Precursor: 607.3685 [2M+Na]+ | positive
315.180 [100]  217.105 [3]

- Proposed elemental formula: C15H24N4O2
- Give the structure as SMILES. O=C(CC1(O)CCCCC1)N1CCCCC1c1nc[nH]n1
- Instrument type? Bruker timsTOF Pro 2
- CE: 40 eV
- CCS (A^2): 236.4
